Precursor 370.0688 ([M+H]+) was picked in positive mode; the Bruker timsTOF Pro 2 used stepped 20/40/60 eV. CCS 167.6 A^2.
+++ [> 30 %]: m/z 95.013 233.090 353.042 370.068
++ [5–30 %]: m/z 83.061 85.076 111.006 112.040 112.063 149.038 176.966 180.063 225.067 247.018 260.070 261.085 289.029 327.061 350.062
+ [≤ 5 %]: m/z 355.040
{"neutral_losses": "H3N (ammonia) to 353.042, FH (hydrogen fluoride) to 350.062", "formula": "C12H14F3N3O5S", "smiles": "NC(=O)c1ccc(S(=O)(=O)N2CCN(C(=O)CC(F)(F)F)CC2)o1"}
